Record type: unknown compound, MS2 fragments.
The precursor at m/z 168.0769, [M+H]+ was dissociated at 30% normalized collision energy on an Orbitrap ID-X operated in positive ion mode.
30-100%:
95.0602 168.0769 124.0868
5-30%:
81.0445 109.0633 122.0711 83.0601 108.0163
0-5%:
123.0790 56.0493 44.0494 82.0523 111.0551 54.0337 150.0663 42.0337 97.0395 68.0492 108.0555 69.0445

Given [M+H]+, one obtains M = 168.0769 - 1.0073 = 167.0696 Da.
Unambiguously C7H9N3O2: the only formula within 5 ppm (+0.9 ppm, RDBE 5).
Subformula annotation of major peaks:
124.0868 C6H10N3+, loss of carbon dioxide (CO2)
123.0790 C6H9N3+, loss of CHO2
122.0711 C6H8N3+, loss of formic acid (or H2O + CO) (CH2O2)
109.0633 C5H7N3+, loss of C2H3O2
81.0445 C4H5N2+, loss of C3H5NO2
56.0493 C3H6N+, loss of C4H4N2O2
Putative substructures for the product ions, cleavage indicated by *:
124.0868 *CN(C)c1cnccn1
123.0790 *CN(C)c1cnccn1
122.0711 *CN(C)c1cnccn1
109.0633 *N(C)c1cnccn1
Candidate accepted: c1nccnc1N(C)CC(=O)O, C7H9N3O2.
